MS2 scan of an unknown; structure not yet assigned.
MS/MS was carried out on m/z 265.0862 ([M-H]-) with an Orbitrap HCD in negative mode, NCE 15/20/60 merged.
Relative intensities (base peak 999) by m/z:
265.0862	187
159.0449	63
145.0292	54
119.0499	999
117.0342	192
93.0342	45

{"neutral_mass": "266.0943", "formula": "C17H14O3", "rdbe": "11", "class": "Phenylpropanoids and polyketides > Cinnamic acids and derivatives > Hydroxycinnamic acids and derivatives", "name": "2-HBA", "smiles": "C(=CC(=O)C=Cc1ccccc1O)c1ccccc1O"}
